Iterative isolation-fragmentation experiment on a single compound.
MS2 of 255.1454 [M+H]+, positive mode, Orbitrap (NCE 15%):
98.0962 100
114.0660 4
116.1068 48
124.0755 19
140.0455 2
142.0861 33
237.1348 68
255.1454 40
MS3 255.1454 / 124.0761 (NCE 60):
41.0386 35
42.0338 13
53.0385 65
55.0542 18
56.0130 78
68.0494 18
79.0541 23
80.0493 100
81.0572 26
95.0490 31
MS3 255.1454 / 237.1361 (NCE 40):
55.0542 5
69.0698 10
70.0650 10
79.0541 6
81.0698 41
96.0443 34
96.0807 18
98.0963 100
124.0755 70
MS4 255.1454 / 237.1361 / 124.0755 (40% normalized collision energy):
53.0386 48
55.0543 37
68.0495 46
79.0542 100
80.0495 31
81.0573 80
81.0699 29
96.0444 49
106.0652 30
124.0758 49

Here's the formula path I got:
C11H19N4O3+, minus C4H9N3O2 gives C7H10NO+
C11H19N4O3+, minus H2O gives C11H17N4O2+, minus C4H7N3O gives C7H10NO+
What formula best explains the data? C11H18N4O3. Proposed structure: Cc1nc(CNC(=O)N2CCCC(C)(O)C2)no1.
